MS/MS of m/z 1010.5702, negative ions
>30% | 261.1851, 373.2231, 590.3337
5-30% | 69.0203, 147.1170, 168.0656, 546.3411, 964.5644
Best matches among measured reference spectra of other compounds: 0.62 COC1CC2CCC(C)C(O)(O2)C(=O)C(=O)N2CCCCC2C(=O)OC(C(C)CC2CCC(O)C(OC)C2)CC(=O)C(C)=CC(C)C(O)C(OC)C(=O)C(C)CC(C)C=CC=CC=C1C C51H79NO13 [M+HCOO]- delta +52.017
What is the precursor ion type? [M+HCOO]-
Give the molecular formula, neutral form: C52H79N5O12
Which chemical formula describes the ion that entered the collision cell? C53H80N5O14-
Assign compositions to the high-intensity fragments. 964.5644 C52H78N5O12-; 69.0203 CHN4-
Anyone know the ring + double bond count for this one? 16
In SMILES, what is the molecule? COC1CC2CCC(C)C(O)(O2)C(=O)C(=O)N2CCCCC2C(=O)OC(C(C)CC2CCC(n3ncnn3)C(OC)C2)CC(=O)C(C)C=C(C)C(O)C(OC)C(=O)C(C)CC(C)C=CC=CC=C1C
Molecule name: 42-(2-Tetrazolyl)rapamycin
MS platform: Orbitrap ID-X
CE: NCE 20
